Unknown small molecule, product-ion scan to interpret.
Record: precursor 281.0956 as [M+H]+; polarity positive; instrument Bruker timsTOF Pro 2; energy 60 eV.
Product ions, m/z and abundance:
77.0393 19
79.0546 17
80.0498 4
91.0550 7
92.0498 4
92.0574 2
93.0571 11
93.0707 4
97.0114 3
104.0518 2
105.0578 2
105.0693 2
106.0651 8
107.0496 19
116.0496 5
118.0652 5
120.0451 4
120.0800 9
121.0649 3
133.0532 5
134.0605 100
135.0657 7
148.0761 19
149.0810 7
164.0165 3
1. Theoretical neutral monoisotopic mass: 280.0882
2. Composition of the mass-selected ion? C13H17N2O3S+
3. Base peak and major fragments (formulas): 148.0761 C9H10NO+, 134.0605 C8H8NO+, 77.0393 C6H5+
4. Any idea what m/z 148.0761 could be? C9H10NO+
5. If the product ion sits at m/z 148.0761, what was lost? C4H7NO2S
6. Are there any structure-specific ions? 77.0393 = phenyl
7. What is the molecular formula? C13H16N2O3S
8. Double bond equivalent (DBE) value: 7
9. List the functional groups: aniline nitrogen, nitrile, sulfonamide, benzene ring
10. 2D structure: Cc1ccc2c(c1)OCCN2S(=O)(=O)CCCC#N
